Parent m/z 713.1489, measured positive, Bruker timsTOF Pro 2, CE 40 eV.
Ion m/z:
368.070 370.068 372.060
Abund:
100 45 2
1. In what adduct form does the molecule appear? [2M+Na]+
2. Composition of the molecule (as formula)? C15H20ClNO4S
